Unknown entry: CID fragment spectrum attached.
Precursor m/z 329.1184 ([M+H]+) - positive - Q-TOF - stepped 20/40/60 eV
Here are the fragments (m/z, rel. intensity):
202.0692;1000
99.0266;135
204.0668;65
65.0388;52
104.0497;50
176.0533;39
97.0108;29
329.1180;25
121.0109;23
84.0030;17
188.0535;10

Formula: C15H16N6OS
Smiles: Cc1nc(-c2ccccc2)sc1C(C)NC(=O)Cn1cnnn1
